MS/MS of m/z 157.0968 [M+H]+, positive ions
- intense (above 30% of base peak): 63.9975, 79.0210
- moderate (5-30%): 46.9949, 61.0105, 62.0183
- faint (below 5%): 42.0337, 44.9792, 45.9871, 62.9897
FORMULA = C7H12N2O2
PRECURSOR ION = C7H13N2O2+
INSTRUMENT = Orbitrap ID-X
COLLISION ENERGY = 60% (normalized)
